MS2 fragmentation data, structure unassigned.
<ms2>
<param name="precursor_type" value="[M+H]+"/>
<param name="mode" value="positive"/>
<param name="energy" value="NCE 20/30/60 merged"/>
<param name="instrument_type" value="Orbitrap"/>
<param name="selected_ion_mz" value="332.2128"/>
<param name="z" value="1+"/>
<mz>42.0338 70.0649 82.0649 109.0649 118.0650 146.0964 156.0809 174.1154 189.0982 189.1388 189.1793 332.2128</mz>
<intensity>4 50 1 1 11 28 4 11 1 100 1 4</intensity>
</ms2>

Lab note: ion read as [M+H]+, so M = 332.2128 - 1.0073 = 331.2055 Da.
Even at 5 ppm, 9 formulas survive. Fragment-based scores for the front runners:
C9H24F3N9O -0.2 ppm, 88%
C19H26FN3O -1.4 ppm, 99%
C22H25N3 +2.0 ppm, 99%
C12H23F2N9 +3.2 ppm, 97%
Tied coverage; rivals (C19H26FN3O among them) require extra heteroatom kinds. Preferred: C22H25N3, +2.0 ppm, RDBE 12.
How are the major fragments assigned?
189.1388 C12H17N2+, loss of C10H9N
174.1154 C11H14N2+, loss of C11H12N
156.0809 C11H10N+, loss of C11H16N2
146.0964 C10H12N+, loss of C12H14N2
118.0650 C8H8N+, loss of C14H18N2
70.0649 C4H8N+, loss of C18H18N2
42.0338 C2H4N+, loss of C20H22N2
Annotation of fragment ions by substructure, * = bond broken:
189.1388 *CN1CCN(c2cccc(C)c2)CC1
174.1154 *N1CCN(c2cccc(C)c2)CC1
156.0809 *CCc1ccc2ccccc2n1
These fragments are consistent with Centhaquine, C22H25N3 (Cc1cccc(N2CCN(CCc3ccc4ccccc4n3)CC2)c1).
Class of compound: Organoheterocyclic compounds > Diazinanes > Piperazines
